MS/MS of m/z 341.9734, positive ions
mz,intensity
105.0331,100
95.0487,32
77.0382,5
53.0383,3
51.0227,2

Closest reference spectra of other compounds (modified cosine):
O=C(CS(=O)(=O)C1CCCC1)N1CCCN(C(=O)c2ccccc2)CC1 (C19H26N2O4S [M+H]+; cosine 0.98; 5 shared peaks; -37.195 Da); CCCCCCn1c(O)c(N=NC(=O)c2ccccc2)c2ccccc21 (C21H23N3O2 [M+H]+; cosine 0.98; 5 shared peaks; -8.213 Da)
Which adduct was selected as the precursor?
[M+H]+
Best-fit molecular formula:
C11H8IN3O2
Major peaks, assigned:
105.0331 C7H5O+, 77.0382 C6H5+
Canonical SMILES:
O=C(Nc1[nH]c(=O)ncc1I)c1ccccc1
MS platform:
Orbitrap ID-X
Which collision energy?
60% (normalized)
